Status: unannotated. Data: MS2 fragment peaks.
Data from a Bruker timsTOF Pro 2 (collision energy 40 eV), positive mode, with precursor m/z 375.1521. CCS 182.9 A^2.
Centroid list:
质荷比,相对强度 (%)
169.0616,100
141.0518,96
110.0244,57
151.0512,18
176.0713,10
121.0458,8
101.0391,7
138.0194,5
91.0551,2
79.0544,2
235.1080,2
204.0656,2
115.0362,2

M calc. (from [M+H]+): 375.1521 - 1.0073 = 374.1448 Da
Got 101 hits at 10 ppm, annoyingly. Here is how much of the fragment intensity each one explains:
C13H20F2N8OS -0.2 ppm, 100%
C15H18N8O4 -0.7 ppm, 100%
C17H21F3N2O4 -1.4 ppm, 100%
C20H20F2N2O3 +1.7 ppm, 100%
C12H19FN8O5 -3.8 ppm, 100%
Peak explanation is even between C20H20F2N2O3 and C15H18N8O4. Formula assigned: C20H20F2N2O3 (+1.7 ppm, RDBE 11).
Reading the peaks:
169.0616 C7H9N2O3+, loss of C13H12F2
141.0518 C8H7F2+, loss of C12H14N2O3
138.0194 C6H4NO3+, loss of C14H17F2N
101.0391 C8H5+, loss of C12H16F2N2O3
Each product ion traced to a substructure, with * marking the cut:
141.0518 *C(C)c1ccc(F)c(F)c1
Taken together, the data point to CC(c1ccc(F)c(F)c1)N(C)C(=O)CN1C(=O)C2C3C=CC(C3)C2C1=O (C20H20F2N2O3).
